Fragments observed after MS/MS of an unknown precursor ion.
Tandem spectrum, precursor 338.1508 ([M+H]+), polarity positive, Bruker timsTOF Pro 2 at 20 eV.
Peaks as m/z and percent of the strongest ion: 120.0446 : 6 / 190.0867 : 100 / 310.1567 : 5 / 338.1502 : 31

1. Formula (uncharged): C19H19N3O3
2. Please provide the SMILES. CCCC(=O)Nc1ccc(C(=O)N2CC(=O)Nc3ccccc32)cc1
3. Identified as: N-[4-(3-oxo-1,2,3,4-tetrahydroquinoxaline-1-carbonyl)phenyl]butanamide
